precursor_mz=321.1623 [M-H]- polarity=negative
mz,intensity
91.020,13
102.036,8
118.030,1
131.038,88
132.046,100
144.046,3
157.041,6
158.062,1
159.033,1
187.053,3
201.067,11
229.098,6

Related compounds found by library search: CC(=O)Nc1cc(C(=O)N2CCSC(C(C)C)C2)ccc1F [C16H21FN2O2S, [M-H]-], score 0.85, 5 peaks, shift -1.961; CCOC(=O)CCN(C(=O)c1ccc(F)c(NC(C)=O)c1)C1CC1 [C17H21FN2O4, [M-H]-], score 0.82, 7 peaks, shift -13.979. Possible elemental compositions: C17H23FN2O3 (+0.9 ppm), C10H23FN8OS (-1.2 ppm), C14H28Cl2N4 (+1.5 ppm), C12H23F5N2O2 (+5.0 ppm), C17H23F5 (-7.5 ppm); 27 CHNOPSFCl formulas within 10 ppm. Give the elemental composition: C17H23FN2O3. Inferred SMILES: c1(F)ccc(C(=O)NC2CC(C)(OC)C2(C)C)cc1NC(C)=O. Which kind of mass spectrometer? Bruker timsTOF Pro 2. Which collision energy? 60 eV. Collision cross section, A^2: 184.4.
